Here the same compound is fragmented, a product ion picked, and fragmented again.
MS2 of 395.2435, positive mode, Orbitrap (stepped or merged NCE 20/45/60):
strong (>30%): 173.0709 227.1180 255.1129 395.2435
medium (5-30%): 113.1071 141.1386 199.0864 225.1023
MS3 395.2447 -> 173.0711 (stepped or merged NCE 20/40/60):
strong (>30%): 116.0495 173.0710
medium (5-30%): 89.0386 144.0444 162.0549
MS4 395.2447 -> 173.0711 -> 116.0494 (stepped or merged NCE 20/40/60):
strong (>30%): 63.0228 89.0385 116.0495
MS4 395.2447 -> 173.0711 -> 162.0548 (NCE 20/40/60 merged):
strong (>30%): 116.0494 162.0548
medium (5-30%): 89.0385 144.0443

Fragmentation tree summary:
C23H31N4O2+ -(C13H22N2O)-> C10H9N2O+ -(C2H3NO)-> C8H6N+
ADDUCT	[M+H]+
FORMULA	C23H30N4O2
SMILES	O=C(C1CCN(c2ccc3cccc(O)c3n2)CC1)N1CCC(N2CCCC2)C1
